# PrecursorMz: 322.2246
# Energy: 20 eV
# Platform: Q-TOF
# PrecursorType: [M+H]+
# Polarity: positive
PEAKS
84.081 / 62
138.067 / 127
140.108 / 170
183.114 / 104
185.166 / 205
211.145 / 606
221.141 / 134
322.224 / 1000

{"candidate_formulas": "C14H32N3O3P (-2.5 ppm), C16H27N5O2 (+2.6 ppm), C21H27N3 (-9.9 ppm); 10 CHNOPSFCl formulas within 10 ppm", "formula": "C16H27N5O2", "diagnostic_ions": "84.081 = tetrahydropyridinium (piperidine type)", "smiles": "CCn1cc(NC(=O)N2CCC(N3CCOC(C)C3)CC2)cn1"}
